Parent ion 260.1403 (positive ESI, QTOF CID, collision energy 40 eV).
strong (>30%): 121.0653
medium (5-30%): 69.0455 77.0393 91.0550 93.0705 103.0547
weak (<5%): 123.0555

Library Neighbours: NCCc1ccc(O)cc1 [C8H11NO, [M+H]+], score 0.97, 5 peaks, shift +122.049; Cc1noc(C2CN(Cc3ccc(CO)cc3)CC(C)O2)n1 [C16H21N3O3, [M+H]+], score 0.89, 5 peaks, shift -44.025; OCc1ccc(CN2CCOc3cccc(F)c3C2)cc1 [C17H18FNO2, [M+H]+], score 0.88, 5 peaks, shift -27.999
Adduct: [M+H]+
Neutral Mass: 259.1321
Candidate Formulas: C7H17N9S (+1.0 ppm), C14H17N3O2 (+3.7 ppm), C9H18ClN7 (+7.0 ppm); 13 CHNOPSFCl formulas within 10 ppm
Formula: C14H17N3O2
Precursor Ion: C14H18N3O2+
Groups: amide, phenol, benzene ring, pyrazole
Smiles: c1cnn(CCC(=O)NCCc2ccc(O)cc2)c1
